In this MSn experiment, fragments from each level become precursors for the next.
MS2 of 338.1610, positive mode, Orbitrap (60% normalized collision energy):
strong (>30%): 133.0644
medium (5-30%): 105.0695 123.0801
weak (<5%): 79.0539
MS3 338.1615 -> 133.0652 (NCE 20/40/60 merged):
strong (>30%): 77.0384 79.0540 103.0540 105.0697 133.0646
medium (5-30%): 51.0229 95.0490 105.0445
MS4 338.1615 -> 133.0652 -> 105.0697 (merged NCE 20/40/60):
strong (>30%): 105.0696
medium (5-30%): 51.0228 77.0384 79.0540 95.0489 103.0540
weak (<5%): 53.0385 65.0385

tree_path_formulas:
C18H20N5O2+ -(C9H11N5O)-> C9H9O+ -(CO)-> C8H9+
What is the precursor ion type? [M+H]+. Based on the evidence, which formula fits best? C18H19N5O2. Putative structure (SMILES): c1(C(=O)N2CC(Oc3cc(C)nc4ncnn34)C2)ccc(C)cc1C.
